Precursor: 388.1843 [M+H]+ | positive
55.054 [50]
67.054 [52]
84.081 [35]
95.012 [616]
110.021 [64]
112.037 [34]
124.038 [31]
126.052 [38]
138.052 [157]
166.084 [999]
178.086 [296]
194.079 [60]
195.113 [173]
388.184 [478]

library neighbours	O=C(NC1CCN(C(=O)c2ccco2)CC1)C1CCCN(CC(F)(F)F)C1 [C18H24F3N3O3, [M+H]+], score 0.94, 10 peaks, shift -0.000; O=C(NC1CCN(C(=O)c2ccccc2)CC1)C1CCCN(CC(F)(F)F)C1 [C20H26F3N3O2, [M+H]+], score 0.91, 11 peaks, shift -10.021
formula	C18H24F3N3O3
precursor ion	C18H25F3N3O3+
diagnostic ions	84.081 = tetrahydropyridinium (piperidine type)
smiles	O=C(NC1CCN(C(=O)c2ccoc2)CC1)C1CCCN(CC(F)(F)F)C1
instrument	Orbitrap ID-X
collision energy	stepped or merged NCE 20/45/60
